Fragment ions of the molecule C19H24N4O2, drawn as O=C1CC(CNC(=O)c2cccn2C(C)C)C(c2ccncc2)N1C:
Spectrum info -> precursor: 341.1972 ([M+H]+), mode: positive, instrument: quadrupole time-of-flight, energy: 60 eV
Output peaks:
Large: [94.0287]
Medium: [80.0496 105.0448 130.0656 136.0760]
Small: [110.0607 117.0579 118.0648 132.0811 147.0925 161.1079 175.0870]
CCS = 188.9
